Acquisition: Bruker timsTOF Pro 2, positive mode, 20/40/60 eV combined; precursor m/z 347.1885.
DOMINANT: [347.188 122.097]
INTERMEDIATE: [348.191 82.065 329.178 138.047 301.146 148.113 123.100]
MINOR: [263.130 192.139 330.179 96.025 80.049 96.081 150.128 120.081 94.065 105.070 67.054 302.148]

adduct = [M+H]+
formula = C18H23FN4O2
fragments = 329.178 C18H22FN4O+, 301.146 C16H18FN4O+, 263.130 C13H16FN4O+, 148.113 C10H14N+, 138.047 C6H5FN3+, 122.097 C8H12N+, 96.025 C5H3FN+, 82.065 C5H8N+
neutral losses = H2O (water) to 329.178
smiles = OC1(CN2CCC(Cc3nc(-c4ccc(F)cn4)no3)CC2)CCC1
